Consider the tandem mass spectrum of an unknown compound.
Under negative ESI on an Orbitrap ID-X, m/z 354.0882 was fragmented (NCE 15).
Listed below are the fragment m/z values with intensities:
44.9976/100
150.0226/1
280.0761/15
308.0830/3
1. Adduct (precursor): [M+HCOO]-
2. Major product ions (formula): 308.0830 C12H14N5O3S-
3. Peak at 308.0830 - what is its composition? C12H14N5O3S-
4. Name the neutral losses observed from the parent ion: CH2O2 (formic acid from the adduct) to 308.0830
5. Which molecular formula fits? C12H15N5O3S
6. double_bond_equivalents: 8
7. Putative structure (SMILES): Cc1ccc(-n2cnnn2)c(S(=O)(=O)N2CCOCC2)c1
